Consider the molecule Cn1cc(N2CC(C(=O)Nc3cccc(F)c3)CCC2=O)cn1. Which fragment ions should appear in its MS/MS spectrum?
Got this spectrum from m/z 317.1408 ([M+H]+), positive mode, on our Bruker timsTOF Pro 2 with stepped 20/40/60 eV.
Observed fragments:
strong (>30%): 317.141 [C16H18FN4O2+] 110.072
medium (5-30%): 178.098
weak (<5%): 166.067 [C9H9FNO+] 112.056 [C6H7FN+] 206.093 [C10H12N3O2+] 124.055 [C7H7FN+] 110.041 [C6H5FN+]
